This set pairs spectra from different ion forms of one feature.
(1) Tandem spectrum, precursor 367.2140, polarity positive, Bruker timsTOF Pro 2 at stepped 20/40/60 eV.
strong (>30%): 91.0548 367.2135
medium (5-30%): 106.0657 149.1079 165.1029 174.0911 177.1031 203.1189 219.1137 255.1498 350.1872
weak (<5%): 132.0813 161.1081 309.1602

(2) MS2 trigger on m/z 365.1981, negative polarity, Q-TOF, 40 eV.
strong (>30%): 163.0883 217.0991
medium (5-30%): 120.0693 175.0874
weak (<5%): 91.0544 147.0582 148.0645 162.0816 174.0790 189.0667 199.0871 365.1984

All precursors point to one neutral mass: 366.2067 from 367.2140 as [M+H]+, 366.2054 from 365.1981 as [M-H]-.
Composition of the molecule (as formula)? C21H26N4O2
Which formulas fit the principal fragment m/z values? from the [M-H]- precursor, 217.0991 C12H13N2O2-; 175.0874 C10H11N2O-; 163.0883 C9H11N2O-; 120.0693 C7H8N2-
Q: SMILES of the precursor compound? CC(=O)Nc1ccc(NC(=O)C2CN(Cc3ccccc3)CC2N)cc1C
Chemical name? 4-amino-1-benzyl-N-(4-acetamido-3-methylphenyl)pyrrolidine-3-carboxamide
